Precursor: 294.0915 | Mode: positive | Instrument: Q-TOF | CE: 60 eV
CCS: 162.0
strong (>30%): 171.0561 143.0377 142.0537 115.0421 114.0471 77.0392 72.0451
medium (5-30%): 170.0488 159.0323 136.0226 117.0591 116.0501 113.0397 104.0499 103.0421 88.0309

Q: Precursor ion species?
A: [M+H]+
Q: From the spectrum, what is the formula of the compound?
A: C13H15N3O3S
Q: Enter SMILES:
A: n1cc(C(=O)N(C)C)cn1-c1ccccc1S(C)(=O)=O
